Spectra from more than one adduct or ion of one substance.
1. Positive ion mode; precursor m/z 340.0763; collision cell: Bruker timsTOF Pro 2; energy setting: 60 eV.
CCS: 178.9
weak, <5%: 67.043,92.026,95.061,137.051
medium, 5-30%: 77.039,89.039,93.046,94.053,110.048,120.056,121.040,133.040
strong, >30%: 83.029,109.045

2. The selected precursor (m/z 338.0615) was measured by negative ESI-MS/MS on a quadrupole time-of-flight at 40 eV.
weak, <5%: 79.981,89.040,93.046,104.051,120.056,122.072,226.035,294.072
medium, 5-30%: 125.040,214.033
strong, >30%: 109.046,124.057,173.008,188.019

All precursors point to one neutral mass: 339.0690 from 340.0763 as [M+H]+; 339.0688 from 338.0615 as [M-H]-.
- Molecular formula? C14H14FN3O4S
- Fragment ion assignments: from the [M-H]- precursor, 294.072 C13H13FN3O2S-; 188.019 C7H7FNO2S-; 173.008 C7H6FO2S-; 109.046 C7H6F-; 93.046 C5H5N2-
- Propose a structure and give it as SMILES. Cc1ccc(S(=O)(=O)N2CC(c3cc(C(=O)O)[nH]n3)C2)cc1F
